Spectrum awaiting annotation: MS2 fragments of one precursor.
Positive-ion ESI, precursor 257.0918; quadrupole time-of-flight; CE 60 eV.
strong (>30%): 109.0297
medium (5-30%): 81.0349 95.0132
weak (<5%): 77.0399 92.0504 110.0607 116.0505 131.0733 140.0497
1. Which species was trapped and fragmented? [M+H]+
2. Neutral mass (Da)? 256.0848
3. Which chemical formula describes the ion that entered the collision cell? C14H13N2O3+
4. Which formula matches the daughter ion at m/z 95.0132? C5H3O2+
5. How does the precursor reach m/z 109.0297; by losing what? C8H8N2O
6. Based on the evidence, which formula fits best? C14H12N2O3
7. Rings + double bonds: 10
8. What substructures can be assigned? amide, nitrile, benzene ring, furan
9. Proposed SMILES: c1(C#N)cccc(OCc2ccoc2C(=O)NC)c1
